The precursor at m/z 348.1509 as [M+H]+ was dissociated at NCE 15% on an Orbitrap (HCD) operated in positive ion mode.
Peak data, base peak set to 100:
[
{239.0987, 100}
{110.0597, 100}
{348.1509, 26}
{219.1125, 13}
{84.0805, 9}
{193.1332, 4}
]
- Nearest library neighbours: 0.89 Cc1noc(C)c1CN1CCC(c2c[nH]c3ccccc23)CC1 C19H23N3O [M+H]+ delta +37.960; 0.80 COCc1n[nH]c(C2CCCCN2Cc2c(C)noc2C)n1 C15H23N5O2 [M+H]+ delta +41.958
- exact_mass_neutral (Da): 347.1445
- Determine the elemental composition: C18H19F2N3O2
- Predicted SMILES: Cc1cccc(OC2CCN(C(=O)Nc3c(F)cccc3F)CC2)n1
